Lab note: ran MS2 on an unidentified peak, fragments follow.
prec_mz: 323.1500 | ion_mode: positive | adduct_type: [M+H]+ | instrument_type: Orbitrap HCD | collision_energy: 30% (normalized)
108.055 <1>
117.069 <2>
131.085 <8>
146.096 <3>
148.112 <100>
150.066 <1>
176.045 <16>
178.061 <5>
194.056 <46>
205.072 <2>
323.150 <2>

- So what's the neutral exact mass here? 322.1430
- What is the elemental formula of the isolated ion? C18H19N4O2+
- Assigned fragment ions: 176.045 C8H6N3O2+, 148.112 C10H14N+, 131.085 C10H11+
- Peak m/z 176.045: C8H6N3O2+
- Lost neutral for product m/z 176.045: C10H13N
- What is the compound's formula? C18H18N4O2
- Propose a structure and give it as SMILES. c1c(C(=O)N2CCC(c3ccccc3)C2)c(=O)[nH]c2cc(C)nn12
